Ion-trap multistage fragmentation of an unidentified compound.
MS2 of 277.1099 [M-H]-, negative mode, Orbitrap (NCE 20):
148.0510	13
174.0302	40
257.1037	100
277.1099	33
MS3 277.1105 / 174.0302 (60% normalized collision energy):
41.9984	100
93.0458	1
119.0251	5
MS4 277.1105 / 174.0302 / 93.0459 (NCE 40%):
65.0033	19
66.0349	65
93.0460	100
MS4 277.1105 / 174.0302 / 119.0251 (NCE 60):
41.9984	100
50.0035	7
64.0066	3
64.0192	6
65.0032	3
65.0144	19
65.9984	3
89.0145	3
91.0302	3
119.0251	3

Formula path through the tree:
C13H14FN4O2-, minus C5H10FN gives C8H4N3O2-, minus C2HNO gives C6H3N2O-
What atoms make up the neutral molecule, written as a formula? C13H15FN4O2. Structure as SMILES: O=C1NCc2cc(NC(=O)N3CCCC(F)C3)cnc21.
